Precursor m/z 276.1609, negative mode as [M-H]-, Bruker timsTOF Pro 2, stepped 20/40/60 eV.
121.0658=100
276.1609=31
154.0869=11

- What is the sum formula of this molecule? C16H23NO3
- SMILES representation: O(CCN1CCCC(C(=O)O)C1)c1cc(C)ccc1C
